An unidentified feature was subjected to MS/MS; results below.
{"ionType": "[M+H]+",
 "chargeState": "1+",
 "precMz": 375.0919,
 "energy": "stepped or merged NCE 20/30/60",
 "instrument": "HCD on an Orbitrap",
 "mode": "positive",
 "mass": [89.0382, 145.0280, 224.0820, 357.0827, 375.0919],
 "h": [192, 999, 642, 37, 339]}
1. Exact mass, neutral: 374.0837
2. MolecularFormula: C20H14N4O2S
3. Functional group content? amide, benzene ring, furan, pyrazole, thiazole
4. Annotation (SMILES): c1ccc2nc(-n3nc(C)cc3NC(=O)c3cc4ccccc4o3)sc2c1
